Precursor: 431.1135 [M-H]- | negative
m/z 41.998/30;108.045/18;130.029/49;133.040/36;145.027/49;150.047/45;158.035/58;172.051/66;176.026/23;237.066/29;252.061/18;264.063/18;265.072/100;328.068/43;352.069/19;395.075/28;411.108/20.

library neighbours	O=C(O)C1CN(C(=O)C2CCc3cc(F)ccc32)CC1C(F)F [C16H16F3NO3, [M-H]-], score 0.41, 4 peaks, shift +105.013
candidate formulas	C13H27Cl2N6O4P (-0.2 ppm), C21H16F4N4O2 (-0.4 ppm), C9H25ClF3N8O2PS (+1.9 ppm), C12H22ClF5N4O5 (+2.1 ppm), C12H25ClF4N4O4S (-3.1 ppm); 130 CHNOPSFCl formulas within 5 ppm
formula	C21H16F4N4O2
fragments	411.108 C21H14F3N4O2-; 395.075 C20H10F3N4O2-; 176.026 C8H3FN3O-; 158.035 C8H4N3O-; 150.047 C7H5FN3-; 145.027 C7H4F3-; 133.040 C7H5N2O-; 41.998 CNO-
neutral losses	FH (hydrogen fluoride) to 411.108
groups	amide, lactam, benzene ring, pyrazole, trifluoromethyl, aryl fluoride
smiles	CC1=C(C(=O)Nc2cc3cn[nH]c3cc2F)C(c2ccc(C(F)(F)F)cc2)CC(=O)N1
instrument	Orbitrap ID-X
collision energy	NCE 60%
